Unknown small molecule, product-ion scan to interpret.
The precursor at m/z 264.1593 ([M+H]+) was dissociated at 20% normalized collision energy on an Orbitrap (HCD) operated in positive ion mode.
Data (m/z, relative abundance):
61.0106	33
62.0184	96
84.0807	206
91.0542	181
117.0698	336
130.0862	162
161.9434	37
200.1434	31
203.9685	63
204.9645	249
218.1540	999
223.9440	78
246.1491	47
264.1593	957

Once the [M+H]+ adduct is accounted for, M = 264.1593 - 1.0073 = 263.1520 Da.
Considering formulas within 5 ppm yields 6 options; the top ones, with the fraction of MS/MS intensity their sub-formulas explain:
C15H21NO3 -0.5 ppm, 78%
C8H21N7OS -3.1 ppm, 15%
C9H22N5O2P +3.5 ppm, 15%
C12H22FNO4 -4.8 ppm, 15%
Under C15H21NO3, m/z 218.1540 reads as C14H20NO+; under C8H21N7OS it has no valid formula.
Given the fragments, C15H21NO3 is the most plausible formula (-0.5 ppm; RDBE 6).
With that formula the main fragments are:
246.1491 C15H20NO2+, loss of water (H2O)
218.1540 C14H20NO+, loss of formic acid (or H2O + CO) (CH2O2)
200.1434 C14H18N+, loss of CH4O3
130.0862 C6H12NO2+, loss of C9H10O
117.0698 C9H9+, loss of C6H13NO3
91.0542 C7H7+, loss of C8H15NO3; benzyl/tropylium
84.0807 C5H10N+, loss of C10H12O3
Each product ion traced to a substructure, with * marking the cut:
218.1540 *C1(NC(CO)Cc2ccccc2)CCCC1
200.1434 *CC(Cc1ccccc1)NC1(*)CCCC1
130.0862 *NC1(C(=O)O)CCCC1
117.0698 *CC(*)Cc1ccccc1
Taken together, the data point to C(c1ccccc1)C(CO)NC1(C(=O)O)CCCC1 (C15H21NO3).
